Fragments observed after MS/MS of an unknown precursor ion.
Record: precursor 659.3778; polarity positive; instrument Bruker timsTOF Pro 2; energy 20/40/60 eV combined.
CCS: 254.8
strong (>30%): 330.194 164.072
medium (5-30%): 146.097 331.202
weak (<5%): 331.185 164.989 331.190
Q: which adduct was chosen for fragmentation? [2M+H]+. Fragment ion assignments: 330.194 C17H24N5O2+; 164.072 C9H10NO2+. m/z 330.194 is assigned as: C17H24N5O2+. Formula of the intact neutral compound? C17H23N5O2. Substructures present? amide; pyridine; piperidine. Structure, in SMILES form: CCOc1nc(C)ccc1C(=O)N1CCCC(Cn2cncn2)C1.
